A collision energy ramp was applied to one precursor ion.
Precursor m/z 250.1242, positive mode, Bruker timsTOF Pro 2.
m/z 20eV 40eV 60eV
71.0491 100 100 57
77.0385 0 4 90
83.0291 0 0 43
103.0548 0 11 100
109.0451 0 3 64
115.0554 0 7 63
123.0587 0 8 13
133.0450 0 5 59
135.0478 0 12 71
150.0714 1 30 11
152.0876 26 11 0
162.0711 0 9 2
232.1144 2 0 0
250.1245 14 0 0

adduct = [M+H]+
formula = C14H16FNO2
smiles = O=C(Nc1ccc(C2CC2)c(F)c1)C1CCCO1
